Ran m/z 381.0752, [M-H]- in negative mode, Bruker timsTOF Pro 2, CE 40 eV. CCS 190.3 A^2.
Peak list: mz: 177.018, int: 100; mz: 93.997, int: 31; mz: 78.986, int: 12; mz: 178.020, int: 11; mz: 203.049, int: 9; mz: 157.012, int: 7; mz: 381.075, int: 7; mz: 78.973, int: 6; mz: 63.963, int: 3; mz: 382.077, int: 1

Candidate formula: C17H19FN2O3S2
Elucidated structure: CS(=O)(=O)NC1CCCN(C(=O)c2ccc(-c3ccccc3F)s2)C1
